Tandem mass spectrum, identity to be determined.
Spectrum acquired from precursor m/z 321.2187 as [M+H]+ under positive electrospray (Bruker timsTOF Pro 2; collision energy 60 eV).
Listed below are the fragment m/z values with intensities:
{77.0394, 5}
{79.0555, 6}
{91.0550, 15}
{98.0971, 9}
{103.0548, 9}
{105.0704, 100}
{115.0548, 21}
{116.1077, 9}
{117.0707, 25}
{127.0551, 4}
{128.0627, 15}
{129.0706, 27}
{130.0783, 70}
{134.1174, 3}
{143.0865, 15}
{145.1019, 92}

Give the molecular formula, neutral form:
C18H28N2O3
Assigned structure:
Cc1ccc2c(c1)C(NC(=O)N(CC(C)O)C(C)CO)CCC2
Identify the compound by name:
3-(1-hydroxypropan-2-yl)-3-(2-hydroxypropyl)-1-(7-methyl-1,2,3,4-tetrahydronaphthalen-1-yl)urea
